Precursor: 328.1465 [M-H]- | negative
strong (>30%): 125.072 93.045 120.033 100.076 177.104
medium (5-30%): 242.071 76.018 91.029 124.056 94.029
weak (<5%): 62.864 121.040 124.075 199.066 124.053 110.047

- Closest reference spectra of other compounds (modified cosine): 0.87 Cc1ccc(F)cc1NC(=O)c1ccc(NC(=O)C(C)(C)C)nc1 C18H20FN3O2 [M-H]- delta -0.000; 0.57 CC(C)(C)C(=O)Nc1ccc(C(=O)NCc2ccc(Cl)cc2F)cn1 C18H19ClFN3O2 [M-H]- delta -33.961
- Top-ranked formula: C18H20FN3O2
- Annotate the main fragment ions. 120.033 C6H4N2O-; 100.076 C5H10NO-; 93.045 C5H5N2-
- How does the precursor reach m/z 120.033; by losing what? C12H15FNO
- Structure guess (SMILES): Cc1cc(NC(=O)c2ccc(NC(=O)C(C)(C)C)nc2)ccc1F
- Instrument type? Bruker timsTOF Pro 2
- Which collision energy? 60 eV
- Collision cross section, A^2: 203.5
